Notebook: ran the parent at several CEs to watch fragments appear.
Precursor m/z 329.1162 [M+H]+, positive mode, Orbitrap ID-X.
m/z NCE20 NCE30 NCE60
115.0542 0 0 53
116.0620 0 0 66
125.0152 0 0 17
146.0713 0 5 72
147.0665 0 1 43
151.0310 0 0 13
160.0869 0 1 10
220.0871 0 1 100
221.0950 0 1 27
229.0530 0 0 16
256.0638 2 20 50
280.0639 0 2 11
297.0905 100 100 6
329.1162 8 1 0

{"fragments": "297.0905 C16H14ClN4+; 280.0639 C16H11ClN3+; 151.0310 C9H8Cl+; 147.0665 C7H7N4+; 125.0152 C7H6Cl+; 116.0620 C9H8+; 115.0542 C9H7+", "formula": "C17H17ClN4O", "smiles": "COC(C)(CNc1ncnc2cnccc12)c1cccc(Cl)c1"}
